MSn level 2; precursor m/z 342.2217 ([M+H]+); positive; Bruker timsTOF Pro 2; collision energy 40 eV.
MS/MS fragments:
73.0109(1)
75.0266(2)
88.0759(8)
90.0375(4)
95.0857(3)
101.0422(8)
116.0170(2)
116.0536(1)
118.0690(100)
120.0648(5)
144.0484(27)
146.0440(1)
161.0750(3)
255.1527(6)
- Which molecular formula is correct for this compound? C17H31N3O2S
- Compound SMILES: O=C(NCC1(N2CCOCC2)CCCCC1)N1CCCSCC1
